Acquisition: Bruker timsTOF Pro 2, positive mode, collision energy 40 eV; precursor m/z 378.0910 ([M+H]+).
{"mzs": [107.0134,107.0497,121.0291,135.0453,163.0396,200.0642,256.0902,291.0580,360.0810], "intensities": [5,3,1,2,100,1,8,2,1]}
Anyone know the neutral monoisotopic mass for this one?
377.0830
Assign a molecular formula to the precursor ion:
C19H18ClFNO4+
Suggest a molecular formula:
C19H17ClFNO4
IHD?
11
What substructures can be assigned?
amide, benzene ring, morpholine, aryl fluoride, aryl chloride
Deduced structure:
O=C(c1cccc2c1OCCO2)N1CCOC(c2ccc(F)c(Cl)c2)C1
Identity:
2-(3-chloro-4-fluorophenyl)-4-(2,3-dihydro-1,4-benzodioxine-5-carbonyl)morpholine
